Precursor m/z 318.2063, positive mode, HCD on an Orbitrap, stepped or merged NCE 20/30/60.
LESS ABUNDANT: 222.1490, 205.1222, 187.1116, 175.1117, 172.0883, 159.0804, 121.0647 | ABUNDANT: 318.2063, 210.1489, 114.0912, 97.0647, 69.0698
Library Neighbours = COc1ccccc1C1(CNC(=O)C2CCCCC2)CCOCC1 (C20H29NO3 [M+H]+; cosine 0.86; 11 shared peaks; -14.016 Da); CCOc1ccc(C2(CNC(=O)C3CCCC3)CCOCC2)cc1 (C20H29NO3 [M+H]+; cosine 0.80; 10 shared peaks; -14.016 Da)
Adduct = [M+H]+
Neutral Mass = 317.1991
Formula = C19H27NO3
Fragments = 222.1490 C13H20NO2+; 210.1489 C12H20NO2+; 205.1222 C13H17O2+; 187.1116 C13H15O+; 121.0647 C8H9O+; 114.0912 C6H12NO+; 97.0647 C6H9O+; 69.0698 C5H9+
Smiles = COc1ccccc1C1(CNC(=O)C2CCCC2)CCOCC1
